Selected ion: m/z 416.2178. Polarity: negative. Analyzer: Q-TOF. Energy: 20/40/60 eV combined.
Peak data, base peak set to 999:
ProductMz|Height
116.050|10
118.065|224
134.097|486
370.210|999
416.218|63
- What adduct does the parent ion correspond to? [M+HCOO]-
- Molecular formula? C19H28F3N3O
- Groups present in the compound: amide; tertiary amine; pyridine; piperidine; trifluoromethyl
- Predicted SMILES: CC(C)C(C(=O)NCCC1CCN(CC(F)(F)F)CC1)c1cccnc1
